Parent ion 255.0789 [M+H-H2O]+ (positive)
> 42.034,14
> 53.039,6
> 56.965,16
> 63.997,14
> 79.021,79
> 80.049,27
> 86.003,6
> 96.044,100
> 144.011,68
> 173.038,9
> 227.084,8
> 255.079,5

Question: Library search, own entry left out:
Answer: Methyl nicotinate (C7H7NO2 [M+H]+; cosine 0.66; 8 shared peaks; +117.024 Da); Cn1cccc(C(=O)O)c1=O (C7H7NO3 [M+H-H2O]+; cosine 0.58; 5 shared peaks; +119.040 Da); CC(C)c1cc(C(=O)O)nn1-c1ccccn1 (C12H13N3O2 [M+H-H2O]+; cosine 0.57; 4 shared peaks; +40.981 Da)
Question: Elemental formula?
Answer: C11H16N2O4S
Question: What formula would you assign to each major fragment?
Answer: 144.011 C5H6NO2S+; 96.044 C5H6NO+; 80.049 C5H6N+
Question: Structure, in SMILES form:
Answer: c1cc(S(=O)(=O)N2CCC(C(=O)O)CC2)cn1C
Question: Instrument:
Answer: Orbitrap ID-X, MSn scans merged into one pseudo-MS2
Question: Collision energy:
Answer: NCE 20/30/40/60 merged
